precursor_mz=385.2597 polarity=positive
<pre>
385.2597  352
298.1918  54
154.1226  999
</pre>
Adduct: [M+H]+
Formula: C22H32N4O2
Smiles: c1cnn(C)c1C1=CC2CCC(C1)N2C(=O)CC1(N2CCOCC2)CCCC1
Instrument: Orbitrap ID-X
Collision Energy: NCE 20%
